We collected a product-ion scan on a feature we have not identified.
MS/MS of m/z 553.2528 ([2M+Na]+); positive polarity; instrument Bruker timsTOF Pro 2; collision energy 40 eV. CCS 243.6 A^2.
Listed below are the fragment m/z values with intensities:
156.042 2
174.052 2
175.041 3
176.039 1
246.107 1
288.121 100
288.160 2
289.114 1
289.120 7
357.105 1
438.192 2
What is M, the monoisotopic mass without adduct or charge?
265.1314
What's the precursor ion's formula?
C28H38N2NaO8+
Which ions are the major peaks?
288.121 C14H19NNaO4+
Peak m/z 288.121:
C14H19NNaO4+
Assigned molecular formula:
C14H19NO4
Determine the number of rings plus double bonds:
6
What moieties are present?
carboxylic acid, amide, methoxy, benzene ring
Which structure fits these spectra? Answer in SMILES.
COc1ccc(C(=O)NC(C(=O)O)C(C)(C)C)cc1
What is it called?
2-[(4-methoxyphenyl)formamido]-3,3-dimethylbutanoic acid
